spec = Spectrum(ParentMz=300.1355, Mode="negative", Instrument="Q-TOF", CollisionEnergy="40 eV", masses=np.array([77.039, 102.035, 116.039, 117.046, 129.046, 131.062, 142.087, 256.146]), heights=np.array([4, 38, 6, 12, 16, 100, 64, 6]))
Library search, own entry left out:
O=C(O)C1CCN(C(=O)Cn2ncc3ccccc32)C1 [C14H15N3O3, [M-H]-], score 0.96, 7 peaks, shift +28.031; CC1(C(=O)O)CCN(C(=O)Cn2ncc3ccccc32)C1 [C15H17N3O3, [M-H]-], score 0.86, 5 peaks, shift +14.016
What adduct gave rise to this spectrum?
[M-H]-
Determine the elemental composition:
C16H19N3O3
What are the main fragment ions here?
256.146 C15H18N3O-; 142.087 C7H12NO2-; 131.062 C8H7N2-; 129.046 C8H5N2-; 117.046 C7H5N2-; 116.039 C7H4N2-; 102.035 C7H4N-; 77.039 C6H5-
Moieties:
carboxylic acid; amide; benzene ring; piperidine; pyrazole
Canonical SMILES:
CC1C(C(=O)O)CCCN1C(=O)Cn1ncc2ccccc21
